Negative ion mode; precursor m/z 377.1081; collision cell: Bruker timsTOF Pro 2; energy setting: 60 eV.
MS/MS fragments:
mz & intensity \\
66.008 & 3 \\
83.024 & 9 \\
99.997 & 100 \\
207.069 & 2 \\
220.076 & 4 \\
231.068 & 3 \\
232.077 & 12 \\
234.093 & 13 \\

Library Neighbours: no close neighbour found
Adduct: [M-H]-
Candidate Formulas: C20H18N4O2S (+0.9 ppm), C10H24FN4O6PS (+4.1 ppm), C12H22F4N4OS2 (-4.6 ppm); 140 CHNOPSFCl formulas within 10 ppm
Formula: C20H18N4O2S
Fragments: 234.093 C16H12NO-, 232.077 C16H10NO-, 99.997 C2H2N3S-
Smiles: COc1ccc(-c2[nH]c3ccccc3c2CCC(=O)Nc2nncs2)cc1
Name: 3-[2-(4-methoxyphenyl)-1H-indol-3-yl]-N-(1,3,4-thiadiazol-2-yl)propanamide
